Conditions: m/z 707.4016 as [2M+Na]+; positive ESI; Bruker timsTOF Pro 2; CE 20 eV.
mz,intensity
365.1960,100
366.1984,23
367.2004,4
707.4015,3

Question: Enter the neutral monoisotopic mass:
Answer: 342.2056
Question: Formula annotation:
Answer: C19H26N4O2
Question: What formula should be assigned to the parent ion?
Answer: C38H52N8NaO4+
Question: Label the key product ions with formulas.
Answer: 365.1960 C19H26N4NaO2+
Question: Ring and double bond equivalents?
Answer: 9
